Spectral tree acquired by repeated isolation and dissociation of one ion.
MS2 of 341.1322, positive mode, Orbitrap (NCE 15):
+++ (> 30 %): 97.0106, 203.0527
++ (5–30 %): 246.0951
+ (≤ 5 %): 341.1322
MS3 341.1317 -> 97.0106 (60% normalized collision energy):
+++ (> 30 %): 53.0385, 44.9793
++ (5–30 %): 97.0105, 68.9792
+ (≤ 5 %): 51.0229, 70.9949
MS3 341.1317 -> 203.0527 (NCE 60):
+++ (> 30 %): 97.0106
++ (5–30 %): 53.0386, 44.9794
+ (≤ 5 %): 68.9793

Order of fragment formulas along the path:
C19H21N2O2S+ -(C14H16N2O2)-> C5H5S+
C19H21N2O2S+ -(C7H10N2O)-> C12H11OS+
Question: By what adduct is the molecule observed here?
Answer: [M+H]+
Question: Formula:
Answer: C19H20N2O2S
Question: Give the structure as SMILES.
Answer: c1ccc(OCCNCc2ccc(OCc3cccs3)cc2)nc1
